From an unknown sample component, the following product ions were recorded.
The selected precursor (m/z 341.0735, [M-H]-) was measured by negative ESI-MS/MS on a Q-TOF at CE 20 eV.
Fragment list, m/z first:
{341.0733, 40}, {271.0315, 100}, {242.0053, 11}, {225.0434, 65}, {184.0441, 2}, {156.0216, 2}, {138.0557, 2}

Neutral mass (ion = [M-H]-): 341.0735 + 1.0073 = 342.0808 Da.
formula_candidates=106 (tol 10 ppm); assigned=C15H19ClN2O3S; error=+0.8 ppm; rdbe=7
Explained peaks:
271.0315 C11H12ClN2O2S-, loss of C4H6O
242.0053 C10H9ClNO2S-, loss of C5H9NO
225.0434 C10H10ClN2O2-, loss of C5H8OS
The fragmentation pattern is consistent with c1cc(OC)cc(NC(=O)C2CSCN2C(=O)CCC)c1Cl, formula C15H19ClN2O3S.
WARNING: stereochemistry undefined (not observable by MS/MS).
